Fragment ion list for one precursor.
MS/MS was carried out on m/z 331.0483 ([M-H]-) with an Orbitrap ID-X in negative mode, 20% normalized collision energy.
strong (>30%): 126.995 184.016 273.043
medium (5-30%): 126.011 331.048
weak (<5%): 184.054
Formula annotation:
C16H13ClN2O4
What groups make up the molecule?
amide, benzene ring, aryl chloride
Give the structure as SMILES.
O=C(COc1cccc(Cl)c1)NN=Cc1ccc2c(c1)OCO2
